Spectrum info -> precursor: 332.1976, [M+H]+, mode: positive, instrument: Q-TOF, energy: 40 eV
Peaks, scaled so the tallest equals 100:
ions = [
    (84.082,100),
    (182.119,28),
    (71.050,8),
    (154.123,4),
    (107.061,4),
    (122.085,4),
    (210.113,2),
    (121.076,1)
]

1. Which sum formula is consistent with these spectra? C18H25N3O3
2. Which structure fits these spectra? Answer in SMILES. CN(Cc1ccncc1)C(=O)C1CCCCN1C(=O)C1CCCO1
